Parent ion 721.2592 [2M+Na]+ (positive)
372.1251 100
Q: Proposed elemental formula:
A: C18H23NO4S
Q: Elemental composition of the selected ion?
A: C36H46N2NaO8S2+
Q: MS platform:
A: Bruker timsTOF Pro 2
Q: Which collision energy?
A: 20 eV
Q: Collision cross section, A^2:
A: 255.3
